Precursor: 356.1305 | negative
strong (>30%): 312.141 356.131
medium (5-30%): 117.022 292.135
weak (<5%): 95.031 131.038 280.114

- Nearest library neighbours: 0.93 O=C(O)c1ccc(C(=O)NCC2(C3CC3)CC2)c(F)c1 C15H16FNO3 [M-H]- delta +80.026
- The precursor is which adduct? [M-H]-
- Neutral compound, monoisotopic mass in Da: 357.1376
- From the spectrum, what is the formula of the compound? C20H20FNO4
- Structural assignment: COc1ccccc1C1(CNC(=O)c2ccc(C(=O)O)cc2F)CCC1
- Instrument: Bruker timsTOF Pro 2
- Which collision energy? 20 eV
- Collision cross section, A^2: 193.0
